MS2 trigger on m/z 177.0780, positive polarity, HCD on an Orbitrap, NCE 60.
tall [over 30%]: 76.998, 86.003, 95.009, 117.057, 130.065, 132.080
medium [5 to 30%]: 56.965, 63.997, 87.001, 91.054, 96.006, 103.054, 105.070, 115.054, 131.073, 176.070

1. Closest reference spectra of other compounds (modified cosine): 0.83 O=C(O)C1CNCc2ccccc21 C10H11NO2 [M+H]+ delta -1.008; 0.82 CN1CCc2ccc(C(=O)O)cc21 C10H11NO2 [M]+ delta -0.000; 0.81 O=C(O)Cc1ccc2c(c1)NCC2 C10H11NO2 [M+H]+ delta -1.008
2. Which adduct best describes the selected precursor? [M]+
3. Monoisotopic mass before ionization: 177.0790
4. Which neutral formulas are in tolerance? C5H12ClN5 (+2.4 ppm), C10H11NO2 (-2.4 ppm)
5. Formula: C10H11NO2
6. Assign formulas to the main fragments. 132.080 C9H10N+; 130.065 C9H8N+; 117.057 C8H7N+
7. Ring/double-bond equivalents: 6
8. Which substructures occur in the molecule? carboxylic acid, aniline nitrogen, benzene ring
9. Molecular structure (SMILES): c1(C(=O)O)cccc2c1CCCN2
10. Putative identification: 1,2,3,4-tetrahydroquinoline-5-carboxylic acid
